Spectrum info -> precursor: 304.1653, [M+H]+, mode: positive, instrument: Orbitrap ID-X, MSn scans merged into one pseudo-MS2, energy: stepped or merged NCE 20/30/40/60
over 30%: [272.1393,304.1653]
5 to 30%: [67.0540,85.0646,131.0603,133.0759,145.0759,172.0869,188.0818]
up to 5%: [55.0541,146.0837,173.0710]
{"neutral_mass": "303.1583", "formula": "C16H21N3O3", "groups": "amide; methoxy; benzene ring; imidazole", "smiles": "COCc1nc2ccccc2n1CC(=O)NCC1CCCO1"}
